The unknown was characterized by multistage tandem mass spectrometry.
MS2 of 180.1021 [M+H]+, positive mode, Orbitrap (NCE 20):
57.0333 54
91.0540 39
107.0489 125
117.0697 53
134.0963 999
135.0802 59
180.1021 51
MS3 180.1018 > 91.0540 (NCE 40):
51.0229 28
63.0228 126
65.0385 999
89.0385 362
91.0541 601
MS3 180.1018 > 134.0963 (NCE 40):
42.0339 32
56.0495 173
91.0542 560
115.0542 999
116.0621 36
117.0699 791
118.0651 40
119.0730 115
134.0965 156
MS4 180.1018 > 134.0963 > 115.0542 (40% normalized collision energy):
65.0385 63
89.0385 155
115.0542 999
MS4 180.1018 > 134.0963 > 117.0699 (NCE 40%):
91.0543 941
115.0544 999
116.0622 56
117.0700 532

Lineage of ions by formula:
C10H14NO2+ -(C3H7NO2)-> C7H7+
C10H14NO2+ -(CH2O2)-> C9H12N+ -(H5N)-> C9H7+
C10H14NO2+ -(CH2O2)-> C9H12N+ -(H3N)-> C9H9+
- What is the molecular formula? C10H13NO2
- Predicted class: Phenylpropanoids and polyketides / Phenylpropanoic acids
- Identify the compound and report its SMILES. CC(c1ccccc1)C(N)C(=O)O
